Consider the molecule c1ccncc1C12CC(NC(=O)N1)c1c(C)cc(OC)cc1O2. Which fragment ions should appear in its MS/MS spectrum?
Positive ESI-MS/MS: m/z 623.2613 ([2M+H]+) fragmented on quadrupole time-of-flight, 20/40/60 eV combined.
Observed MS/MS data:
HIGH: 312.1348 [C17H18N3O3+]. MID: 147.0576	252.1032 [C16H14NO2+]. LOW: 80.0470	131.0605 [C8H7N2+]	166.0870 [C9H12NO2+]	190.0895.
